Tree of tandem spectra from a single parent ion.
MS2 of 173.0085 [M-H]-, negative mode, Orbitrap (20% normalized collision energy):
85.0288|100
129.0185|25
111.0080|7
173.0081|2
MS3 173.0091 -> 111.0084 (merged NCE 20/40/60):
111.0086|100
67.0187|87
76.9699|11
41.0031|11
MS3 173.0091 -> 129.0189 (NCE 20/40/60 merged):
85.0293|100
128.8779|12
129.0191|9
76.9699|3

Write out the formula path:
C6H5O6- -(CH2O3)-> C5H3O3-
C6H5O6- -(CO2)-> C5H5O4-
{"formula": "C6H6O6", "smiles": "O=C(O)C=C(CC(=O)O)C(=O)O", "name": "cis-Aconitic acid"}
